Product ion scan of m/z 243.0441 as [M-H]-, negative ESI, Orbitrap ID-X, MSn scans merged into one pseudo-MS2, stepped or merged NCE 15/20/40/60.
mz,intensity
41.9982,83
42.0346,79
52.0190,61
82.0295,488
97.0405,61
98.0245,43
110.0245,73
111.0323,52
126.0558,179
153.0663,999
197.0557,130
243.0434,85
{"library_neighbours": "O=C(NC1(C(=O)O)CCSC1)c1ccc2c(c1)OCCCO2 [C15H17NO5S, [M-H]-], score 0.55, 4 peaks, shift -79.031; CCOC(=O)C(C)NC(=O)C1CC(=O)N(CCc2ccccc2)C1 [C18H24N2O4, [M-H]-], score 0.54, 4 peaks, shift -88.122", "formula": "C9H12N2O4S", "fragments": "197.0557 C8H9N2O4-, 153.0663 C7H9N2O2-, 126.0558 C6H8NO2-, 82.0295 C4H4NO-, 41.9982 CNO-", "diagnostic_ions": "41.9982 = cyanate", "class": "Amino acids, peptides, and analogues", "smiles": "O=C1CCC(C(=O)N2CSCC2C(=O)O)N1", "name": "Pidotimod"}
